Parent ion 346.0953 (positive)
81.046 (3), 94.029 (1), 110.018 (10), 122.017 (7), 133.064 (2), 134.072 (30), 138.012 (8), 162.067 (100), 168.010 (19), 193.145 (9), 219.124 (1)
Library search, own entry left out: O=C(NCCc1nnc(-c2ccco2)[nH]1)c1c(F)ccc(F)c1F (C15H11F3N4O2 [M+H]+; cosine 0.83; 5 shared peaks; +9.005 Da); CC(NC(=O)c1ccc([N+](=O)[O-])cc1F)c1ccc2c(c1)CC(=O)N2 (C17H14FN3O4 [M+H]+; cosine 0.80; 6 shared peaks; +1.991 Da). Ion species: [M+H]+. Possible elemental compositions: C15H12FN5O4 (+2.0 ppm), C11H17F2NO9 (+2.6 ppm), C14H16FNO8 (+5.9 ppm), C10H15N7O5S (+7.2 ppm), C10H19NO12 (-7.8 ppm); 84 CHNOPSFCl formulas within 10 ppm. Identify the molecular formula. C15H12FN5O4. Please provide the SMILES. O=C(NCCc1nnc(-c2ccco2)[nH]1)c1ccc([N+](=O)[O-])cc1F. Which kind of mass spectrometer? Bruker timsTOF Pro 2. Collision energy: 40 eV. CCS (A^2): 180.2.
